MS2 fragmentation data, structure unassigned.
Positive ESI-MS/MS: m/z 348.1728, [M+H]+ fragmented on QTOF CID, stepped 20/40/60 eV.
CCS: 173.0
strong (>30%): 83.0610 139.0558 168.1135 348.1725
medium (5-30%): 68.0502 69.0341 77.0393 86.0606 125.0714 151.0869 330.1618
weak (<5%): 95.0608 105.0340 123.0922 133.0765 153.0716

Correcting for [M+H]+, the parent compound comes out at 348.1728 - 1.0073 = 347.1655 Da.
There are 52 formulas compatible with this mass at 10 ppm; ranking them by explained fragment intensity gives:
C18H22FN3O3 +2.9 ppm, 100%
C10H21N9O5 -3.0 ppm, 100%
C21H21N3O2 +6.2 ppm, 100%
Coverage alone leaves C18H22FN3O3 and C10H21N9O5 tied. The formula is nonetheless C18H22FN3O3 (+2.9 ppm, RDBE 9).
Main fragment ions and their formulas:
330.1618 C18H21FN3O2+, loss of water (H2O)
168.1135 C8H14N3O+, loss of C10H9FO2
139.0558 C8H8FO+, loss of C10H15N3O2
83.0610 C4H7N2+, loss of C14H16FNO3
69.0341 C4H5O+, loss of C14H18FN3O2
Pieces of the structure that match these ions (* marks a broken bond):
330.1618 *C1CC(NC(=O)CCc2ccc(OC)c(F)c2)C1n1cc(C)cn1
168.1135 *NC1CC(O)C1n1cc(C)cn1
139.0558 *Cc1ccc(OC)c(F)c1
83.0610 *n1cc(C)cn1
Final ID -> COc1ccc(CCC(=O)NC2CC(O)C2n2cc(C)cn2)cc1F | C18H22FN3O3
Stereochemistry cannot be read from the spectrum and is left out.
